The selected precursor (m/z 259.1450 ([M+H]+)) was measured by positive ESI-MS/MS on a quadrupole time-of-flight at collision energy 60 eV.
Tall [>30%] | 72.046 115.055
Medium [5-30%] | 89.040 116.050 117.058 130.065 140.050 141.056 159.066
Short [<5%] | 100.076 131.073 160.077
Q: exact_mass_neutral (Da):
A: 258.1368
Q: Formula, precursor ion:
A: C15H19N2O2+
Q: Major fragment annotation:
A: 141.056 C10H7N+, 116.050 C8H6N+, 72.046 C3H6NO+
Q: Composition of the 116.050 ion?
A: C8H6N+
Q: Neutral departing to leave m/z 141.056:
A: C5H12NO2
Q: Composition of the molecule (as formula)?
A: C15H18N2O2
Q: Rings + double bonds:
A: 8
Q: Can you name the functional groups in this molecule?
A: carbamate, benzene ring, pyridine
Q: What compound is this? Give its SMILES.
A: c1cc2cccc(OC(=O)N(CC)CC)c2nc1C
